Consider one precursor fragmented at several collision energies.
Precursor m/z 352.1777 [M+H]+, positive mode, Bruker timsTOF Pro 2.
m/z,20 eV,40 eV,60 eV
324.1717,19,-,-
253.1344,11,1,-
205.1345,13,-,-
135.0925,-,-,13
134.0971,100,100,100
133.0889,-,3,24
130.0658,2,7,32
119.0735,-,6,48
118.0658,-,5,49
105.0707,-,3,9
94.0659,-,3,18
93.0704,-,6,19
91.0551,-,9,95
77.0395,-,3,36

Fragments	205.1345 C12H17N2O+; 135.0925 C8H11N2+; 134.0971 C9H12N+; 133.0889 C9H11N+; 130.0658 C9H8N+; 119.0735 C8H9N+; 118.0658 C8H8N+; 93.0704 C7H9+
Formula	C19H21N5O2
Smiles	c12ccccc1c(=O)n(CCC(=O)NCc1cccc(N(C)C)c1)nn2
